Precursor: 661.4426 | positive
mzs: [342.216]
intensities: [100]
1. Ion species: [2M+Na]+
2. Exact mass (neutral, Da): 319.2260
3. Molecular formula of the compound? C18H29N3O2
4. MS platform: Bruker timsTOF Pro 2
5. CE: 40 eV
6. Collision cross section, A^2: 258.9
